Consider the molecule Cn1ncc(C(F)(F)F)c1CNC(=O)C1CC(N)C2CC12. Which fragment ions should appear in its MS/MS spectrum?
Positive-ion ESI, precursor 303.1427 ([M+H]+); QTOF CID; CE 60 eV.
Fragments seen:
tall | 163.048 [C6H6F3N2+]
medium | 77.039, 79.055 [C6H7+], 104.031, 113.051 [C5H6FN2+], 120.056 [C6H6N3+], 123.031, 140.062 [C6H7FN3+]
short | 93.045 [C5H5N2+], 97.033, 102.015, 116.031 [C5H4F2N+], 120.018, 122.022, 131.042 [C5H5F2N2+], 136.038
